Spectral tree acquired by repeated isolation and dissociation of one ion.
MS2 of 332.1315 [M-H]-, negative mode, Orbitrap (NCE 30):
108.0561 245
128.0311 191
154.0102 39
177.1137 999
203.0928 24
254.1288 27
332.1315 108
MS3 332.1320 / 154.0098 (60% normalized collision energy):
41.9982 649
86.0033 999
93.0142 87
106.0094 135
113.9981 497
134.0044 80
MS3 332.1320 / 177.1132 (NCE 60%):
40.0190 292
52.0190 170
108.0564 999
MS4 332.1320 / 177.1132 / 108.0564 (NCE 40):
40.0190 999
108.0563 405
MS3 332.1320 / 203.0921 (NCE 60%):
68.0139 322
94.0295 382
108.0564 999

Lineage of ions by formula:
C16H16F2N5O-, minus C7H3F2NO gives C9H13N4-, minus C4H7N gives C5H6N3-
Predicted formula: C16H17F2N5O
Elucidated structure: C1CN(C(=O)Nc2cc(F)cc(F)c2)CCN1c1ccc(C)nn1
